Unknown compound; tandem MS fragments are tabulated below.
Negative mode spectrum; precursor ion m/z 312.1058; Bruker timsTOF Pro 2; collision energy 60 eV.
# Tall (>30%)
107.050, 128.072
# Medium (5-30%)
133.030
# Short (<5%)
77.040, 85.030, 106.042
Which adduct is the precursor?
[M-H]-
Give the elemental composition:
C15H17F2NO4
Best-matching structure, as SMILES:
CC1(C(=O)O)CCN(C(=O)Cc2ccccc2OC(F)F)C1
